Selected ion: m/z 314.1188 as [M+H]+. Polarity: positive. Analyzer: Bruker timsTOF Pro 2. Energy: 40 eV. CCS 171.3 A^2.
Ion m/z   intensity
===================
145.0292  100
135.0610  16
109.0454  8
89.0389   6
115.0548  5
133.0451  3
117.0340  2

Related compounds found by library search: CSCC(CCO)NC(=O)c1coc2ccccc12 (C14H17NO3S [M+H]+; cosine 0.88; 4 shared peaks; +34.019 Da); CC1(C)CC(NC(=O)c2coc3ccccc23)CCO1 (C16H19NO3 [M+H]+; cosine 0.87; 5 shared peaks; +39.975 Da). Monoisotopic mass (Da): 313.1114. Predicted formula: C18H16FNO3. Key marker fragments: 109.0454 = fluorobenzyl. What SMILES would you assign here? c1(C(=O)NCC(CO)c2ccc(F)cc2)coc2ccccc12. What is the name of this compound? N-[2-(4-fluorophenyl)-3-hydroxypropyl]-1-benzofuran-3-carboxamide.
